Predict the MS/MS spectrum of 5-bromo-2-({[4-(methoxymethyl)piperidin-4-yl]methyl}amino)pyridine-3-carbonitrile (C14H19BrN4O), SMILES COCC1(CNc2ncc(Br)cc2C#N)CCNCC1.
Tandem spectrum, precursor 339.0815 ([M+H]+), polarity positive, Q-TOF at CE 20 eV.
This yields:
Intense, over 30% at m/z 142.1230 [C8H16NO+] 307.0558 [C13H16BrN4+] 339.0820 [C14H20BrN4O+].
Moderate, 5 to 30% at m/z 110.0968 [C7H12N+].
Faint, up to 5% at m/z 209.9668 [C7H5BrN3+].
CCS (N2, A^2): 177.2
